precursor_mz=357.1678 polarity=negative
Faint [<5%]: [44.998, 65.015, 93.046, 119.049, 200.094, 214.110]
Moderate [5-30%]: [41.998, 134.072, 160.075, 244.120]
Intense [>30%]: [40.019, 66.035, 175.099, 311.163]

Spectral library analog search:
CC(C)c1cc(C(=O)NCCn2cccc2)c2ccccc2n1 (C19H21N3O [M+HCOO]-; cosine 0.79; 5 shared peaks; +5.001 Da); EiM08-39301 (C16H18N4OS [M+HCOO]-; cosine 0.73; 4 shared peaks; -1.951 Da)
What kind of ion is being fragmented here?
[M+HCOO]-
Write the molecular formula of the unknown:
C16H20N6O
Which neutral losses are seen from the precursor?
CH2O2 (formic acid from the adduct) to 311.163
In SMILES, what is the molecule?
Cc1nn(C)c(C)c1-c1cc(C(=O)NCCn2cccc2)[nH]n1
Which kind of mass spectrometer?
Orbitrap ID-X, MSn scans merged into one pseudo-MS2
CE:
merged NCE 15/20/40/60
